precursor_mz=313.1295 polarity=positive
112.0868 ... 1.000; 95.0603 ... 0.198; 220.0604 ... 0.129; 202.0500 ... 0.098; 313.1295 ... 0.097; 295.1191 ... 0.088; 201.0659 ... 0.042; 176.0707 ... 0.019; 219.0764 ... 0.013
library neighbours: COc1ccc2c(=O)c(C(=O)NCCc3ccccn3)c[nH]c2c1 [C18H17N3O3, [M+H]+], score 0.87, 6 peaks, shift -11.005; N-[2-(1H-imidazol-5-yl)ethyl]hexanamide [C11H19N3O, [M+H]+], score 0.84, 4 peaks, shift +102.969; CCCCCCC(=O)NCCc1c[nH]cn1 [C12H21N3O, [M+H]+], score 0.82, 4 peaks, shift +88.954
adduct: [M+H]+
formula: C16H16N4O3
groups: amide; methoxy; benzene ring; pyridine; imidazole
smiles: COc1ccc2c(=O)c(C(=O)NCCc3cnc[nH]3)c[nH]c2c1
instrument: Orbitrap ID-X
collision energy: 30% (normalized)
